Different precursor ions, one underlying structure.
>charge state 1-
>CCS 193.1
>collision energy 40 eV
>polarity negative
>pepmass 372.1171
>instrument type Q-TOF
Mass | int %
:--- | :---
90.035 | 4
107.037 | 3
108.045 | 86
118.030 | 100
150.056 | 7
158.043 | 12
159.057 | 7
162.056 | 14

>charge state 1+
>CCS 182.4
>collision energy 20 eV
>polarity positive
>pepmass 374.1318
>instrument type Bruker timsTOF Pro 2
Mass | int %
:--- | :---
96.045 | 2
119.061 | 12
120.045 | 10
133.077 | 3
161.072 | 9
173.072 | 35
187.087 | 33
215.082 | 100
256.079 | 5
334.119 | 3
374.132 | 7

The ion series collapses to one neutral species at 373.1244 from 372.1171 as [M-H]-; 373.1245 from 374.1318 as [M+H]+.
formula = C19H17F2N3O3
fragments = from the [M-H]- precursor, 162.056 C9H8NO2-, 158.043 C7H6F2NO-, 150.056 C8H8NO2-, 118.030 C7H4NO-, 108.045 C6H6NO-
smiles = O=C(CCCc1nc(-c2ccccc2)no1)Nc1ccccc1OC(F)F
